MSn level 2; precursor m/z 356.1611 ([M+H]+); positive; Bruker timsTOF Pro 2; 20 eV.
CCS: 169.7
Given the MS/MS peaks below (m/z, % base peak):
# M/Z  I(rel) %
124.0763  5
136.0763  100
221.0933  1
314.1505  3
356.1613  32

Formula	C19H21N3O4
Fragments	136.0763 C8H10NO+; 124.0763 C7H10NO+
Name	4-acetyl-N-[(4,6-dimethyl-2-oxo-1,2-dihydropyridin-3-yl)methyl]-3,4-dihydro-2H-1,4-benzoxazine-2-carboxamide
Smiles	CC(=O)N1CC(C(=O)NCc2c(C)cc(C)[nH]c2=O)Oc2ccccc21
